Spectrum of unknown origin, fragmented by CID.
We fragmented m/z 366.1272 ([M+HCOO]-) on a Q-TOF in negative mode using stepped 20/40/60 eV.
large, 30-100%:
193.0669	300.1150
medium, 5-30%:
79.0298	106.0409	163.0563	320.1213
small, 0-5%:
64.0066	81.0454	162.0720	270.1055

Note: [M+HCOO]- assumed; M = 366.1272 - 44.9982 = 321.1290 Da.
43 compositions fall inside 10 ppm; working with C16H17F2N3O2 (+0.4 ppm; RDBE 9).
Assigned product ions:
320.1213 C16H16F2N3O2-, loss of formic acid from the adduct (CH2O2)
300.1150 C16H15FN3O2-, loss of CH3FO2
163.0563 C10H8FO-, loss of C7H10FN3O3
106.0409 C5H4N3-, loss of C12H14F2O4
79.0298 C4H3N2-, loss of C13H15F2NO4
Annotated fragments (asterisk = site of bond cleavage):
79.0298 *c1cnn(C)c1
Taken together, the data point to N-[4-(2,4-difluorophenyl)oxan-4-yl]-1-methyl-1H-pyrazole-4-carboxamide (C16H17F2N3O2; Cn1cc(C(=O)NC2(c3ccc(F)cc3F)CCOCC2)cn1).
